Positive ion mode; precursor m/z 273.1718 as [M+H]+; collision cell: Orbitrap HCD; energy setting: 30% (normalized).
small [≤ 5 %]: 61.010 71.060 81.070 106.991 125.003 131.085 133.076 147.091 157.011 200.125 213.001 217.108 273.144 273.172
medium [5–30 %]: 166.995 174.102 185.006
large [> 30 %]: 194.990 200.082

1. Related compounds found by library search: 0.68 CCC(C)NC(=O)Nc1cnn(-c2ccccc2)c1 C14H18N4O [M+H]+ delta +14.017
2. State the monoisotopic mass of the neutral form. 272.1637
3. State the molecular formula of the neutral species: C15H20N4O
